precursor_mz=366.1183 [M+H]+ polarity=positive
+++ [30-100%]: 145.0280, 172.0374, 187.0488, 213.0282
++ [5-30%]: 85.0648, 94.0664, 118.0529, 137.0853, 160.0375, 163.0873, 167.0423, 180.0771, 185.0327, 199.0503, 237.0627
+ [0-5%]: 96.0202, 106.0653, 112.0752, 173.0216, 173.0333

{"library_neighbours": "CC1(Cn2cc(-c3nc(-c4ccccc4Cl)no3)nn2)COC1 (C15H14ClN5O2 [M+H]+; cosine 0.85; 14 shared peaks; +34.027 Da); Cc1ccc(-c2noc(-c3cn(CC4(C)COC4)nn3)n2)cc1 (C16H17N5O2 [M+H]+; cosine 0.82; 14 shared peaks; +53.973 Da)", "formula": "C16H14F3N5O2", "fragments": "213.0282 C9H4F3N2O+; 187.0488 C8H6F3N2+; 185.0327 C8H4F3N2+; 85.0648 C5H9O+", "rdbe": "11", "smiles": "CC1(Cn2cc(-c3nc(-c4cccc(C(F)(F)F)c4)no3)nn2)COC1", "instrument": "Bruker timsTOF Pro 2", "collision_energy": "40 eV", "ccs": "190.5"}
